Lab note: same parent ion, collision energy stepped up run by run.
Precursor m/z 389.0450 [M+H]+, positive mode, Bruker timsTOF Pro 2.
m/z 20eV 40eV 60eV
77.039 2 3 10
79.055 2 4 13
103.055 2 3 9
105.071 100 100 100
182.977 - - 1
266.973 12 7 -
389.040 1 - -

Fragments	266.973 C11H5Cl2N2O2+, 105.071 C8H9+, 79.055 C6H7+
Formula	C19H14Cl2N2O3
Name	(3-methylphenyl)methyl 2-(4,5-dichloro-6-oxo-1,6-dihydropyridazin-1-yl)benzoate
Smiles	c1cccc(-n2ncc(Cl)c(Cl)c2=O)c1C(=O)OCc1cccc(C)c1
